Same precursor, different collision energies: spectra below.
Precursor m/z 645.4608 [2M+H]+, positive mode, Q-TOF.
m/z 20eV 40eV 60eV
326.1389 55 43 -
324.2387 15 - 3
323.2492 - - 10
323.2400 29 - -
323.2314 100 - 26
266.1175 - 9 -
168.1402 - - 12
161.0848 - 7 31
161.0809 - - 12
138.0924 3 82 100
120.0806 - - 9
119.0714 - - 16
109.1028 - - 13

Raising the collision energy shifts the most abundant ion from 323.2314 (C18H31N2O3+) to 138.0924 (C8H12NO+).
Q: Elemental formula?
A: C18H30N2O3
Q: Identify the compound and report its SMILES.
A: Cc1noc(C)c1C(C)(C)NC(=O)C(O)C1CCCCCCC1
